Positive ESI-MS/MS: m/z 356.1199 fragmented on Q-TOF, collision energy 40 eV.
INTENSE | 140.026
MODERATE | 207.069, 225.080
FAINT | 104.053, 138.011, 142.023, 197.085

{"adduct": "[M+H]+", "formula": "C16H22ClN3O2S", "smiles": "CSCCC(N)C(=O)N(C)C1CCN(c2ccccc2Cl)C1=O"}
